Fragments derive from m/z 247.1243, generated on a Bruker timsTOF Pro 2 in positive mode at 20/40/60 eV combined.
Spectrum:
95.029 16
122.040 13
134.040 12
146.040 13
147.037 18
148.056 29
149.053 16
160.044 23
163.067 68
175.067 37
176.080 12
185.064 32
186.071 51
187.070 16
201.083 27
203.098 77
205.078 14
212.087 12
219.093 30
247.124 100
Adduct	[M+H]+
Neutral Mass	246.1168
Precursor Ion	C14H16FN2O+
Fragments	203.098 C12H12FN2+, 186.071 C12H9FN+, 163.067 C9H8FN2+
Formula	C14H15FN2O
Rdbe	8
Groups	aniline nitrogen, nitrile, benzene ring, morpholine, aryl fluoride
Smiles	O1CCN(c2cccc(F)c2C#N)CC12CCC2
